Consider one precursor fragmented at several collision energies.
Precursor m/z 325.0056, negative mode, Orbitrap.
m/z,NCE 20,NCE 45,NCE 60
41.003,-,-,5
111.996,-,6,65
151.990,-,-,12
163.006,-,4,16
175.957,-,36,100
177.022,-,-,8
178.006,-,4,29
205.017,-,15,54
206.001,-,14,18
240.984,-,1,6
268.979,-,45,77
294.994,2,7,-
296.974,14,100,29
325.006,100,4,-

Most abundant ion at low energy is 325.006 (C13H10ClN2O4S-); at high energy it is 175.957 (C5H3ClNO2S-).
1. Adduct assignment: [M-H]-
2. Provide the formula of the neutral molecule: C13H11ClN2O4S
3. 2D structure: O1CCOc2ccc(NS(=O)(=O)c3ccc(Cl)nc3)cc21
